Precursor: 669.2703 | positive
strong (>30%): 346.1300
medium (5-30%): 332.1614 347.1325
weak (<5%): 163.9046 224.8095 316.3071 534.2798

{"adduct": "[2M+Na]+", "neutral_mass": "323.1401", "formula": "C16H22ClN3O2", "precursor_ion": "C32H44Cl2N6NaO4+", "instrument": "Bruker timsTOF Pro 2", "collision_energy": "60 eV", "ccs": "256.8"}
